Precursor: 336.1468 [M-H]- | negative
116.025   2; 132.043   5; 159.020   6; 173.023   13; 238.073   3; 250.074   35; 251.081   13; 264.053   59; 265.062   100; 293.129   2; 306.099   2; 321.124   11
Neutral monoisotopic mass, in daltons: 337.1539. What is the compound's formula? C18H19N5O2. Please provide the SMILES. CN1C(=O)C(C)(C)COc2ccc(Nc3ncnc4[nH]ccc34)cc21. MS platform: Bruker timsTOF Pro 2. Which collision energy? 40 eV. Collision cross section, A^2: 190.3.
